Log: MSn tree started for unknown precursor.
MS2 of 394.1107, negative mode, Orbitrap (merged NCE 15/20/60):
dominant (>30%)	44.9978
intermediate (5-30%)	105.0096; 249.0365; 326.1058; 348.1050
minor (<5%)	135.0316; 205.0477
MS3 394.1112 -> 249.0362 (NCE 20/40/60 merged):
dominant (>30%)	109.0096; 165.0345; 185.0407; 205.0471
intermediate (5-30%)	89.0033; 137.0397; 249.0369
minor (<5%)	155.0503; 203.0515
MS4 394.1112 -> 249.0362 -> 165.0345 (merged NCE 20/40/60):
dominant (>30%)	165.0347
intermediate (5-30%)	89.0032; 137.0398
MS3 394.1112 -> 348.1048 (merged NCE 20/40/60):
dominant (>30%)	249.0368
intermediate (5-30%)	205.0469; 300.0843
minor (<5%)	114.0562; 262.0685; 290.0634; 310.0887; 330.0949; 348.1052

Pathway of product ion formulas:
C19H18F2NO6- -(CH2O2)-> C18H16F2NO4-
adduct	[M+HCOO]-
formula	C18H17F2NO4
smiles	c1c(C(=O)N2CC(O)CC2CO)cc(F)c(Oc2ccccc2)c1F
